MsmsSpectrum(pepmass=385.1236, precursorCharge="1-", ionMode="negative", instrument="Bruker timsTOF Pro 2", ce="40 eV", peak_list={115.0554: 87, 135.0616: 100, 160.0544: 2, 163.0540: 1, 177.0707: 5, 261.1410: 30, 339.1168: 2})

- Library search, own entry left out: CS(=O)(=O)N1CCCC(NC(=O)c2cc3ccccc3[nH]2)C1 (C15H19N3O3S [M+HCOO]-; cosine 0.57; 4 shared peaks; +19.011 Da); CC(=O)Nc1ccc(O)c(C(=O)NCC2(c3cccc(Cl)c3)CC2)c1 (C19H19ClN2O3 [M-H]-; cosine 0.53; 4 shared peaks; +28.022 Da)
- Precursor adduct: [M+HCOO]-
- Which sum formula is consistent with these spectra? C16H21FN2O3S
- What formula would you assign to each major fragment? 261.1410 C15H18FN2O-; 135.0616 C9H8F-; 115.0554 C9H7-
- Structure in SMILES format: N(C(=O)CC=Cc1ccccc1F)C1CCCN(S(C)(=O)=O)C1
